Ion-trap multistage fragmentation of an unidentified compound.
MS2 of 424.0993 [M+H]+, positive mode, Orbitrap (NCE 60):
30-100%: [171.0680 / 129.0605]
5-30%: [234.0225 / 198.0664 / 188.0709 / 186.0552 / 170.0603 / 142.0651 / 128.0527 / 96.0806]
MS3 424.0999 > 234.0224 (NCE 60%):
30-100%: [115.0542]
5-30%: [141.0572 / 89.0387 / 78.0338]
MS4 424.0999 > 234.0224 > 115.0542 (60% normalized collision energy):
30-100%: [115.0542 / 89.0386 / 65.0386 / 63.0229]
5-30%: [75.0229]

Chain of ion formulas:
C18H22N3O5S2+ -(C7H14N2O2S)-> C11H8NO3S+
Q: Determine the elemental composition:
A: C18H21N3O5S2
Q: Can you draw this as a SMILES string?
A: CC1(C)SCCN(S(=O)(=O)c2ccc(Oc3ccncc3)cc2)C1C(=O)NO
Q: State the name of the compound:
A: Prinomastat
